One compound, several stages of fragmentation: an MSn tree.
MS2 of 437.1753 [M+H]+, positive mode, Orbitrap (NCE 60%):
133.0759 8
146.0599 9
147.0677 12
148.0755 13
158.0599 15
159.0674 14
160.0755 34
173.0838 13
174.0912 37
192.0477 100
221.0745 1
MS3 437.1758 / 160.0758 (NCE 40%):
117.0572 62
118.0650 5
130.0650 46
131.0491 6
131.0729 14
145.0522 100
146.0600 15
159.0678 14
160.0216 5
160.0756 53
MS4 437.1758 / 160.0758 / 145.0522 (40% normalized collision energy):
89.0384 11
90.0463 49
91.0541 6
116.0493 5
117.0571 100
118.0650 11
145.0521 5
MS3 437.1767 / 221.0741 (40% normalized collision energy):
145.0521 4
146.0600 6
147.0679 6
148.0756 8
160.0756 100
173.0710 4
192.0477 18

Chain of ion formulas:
C22H25N6O2S+, minus C12H15N5OS gives C10H10NO+, minus CH3 gives C9H7NO+
Question: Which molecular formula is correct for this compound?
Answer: C22H24N6O2S
Question: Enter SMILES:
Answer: COc1ccc2c(CCNC(=O)C(C)Sc3nnnn3-c3cccc(C)c3)c[nH]c2c1
